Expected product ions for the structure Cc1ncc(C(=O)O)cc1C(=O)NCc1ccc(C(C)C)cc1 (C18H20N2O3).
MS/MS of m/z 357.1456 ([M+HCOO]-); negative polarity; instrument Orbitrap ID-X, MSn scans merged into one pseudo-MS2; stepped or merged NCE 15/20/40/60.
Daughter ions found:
30-100%: m/z 41.9984, 135.0564, 267.1503, 311.1401
5-30%: m/z 92.0506
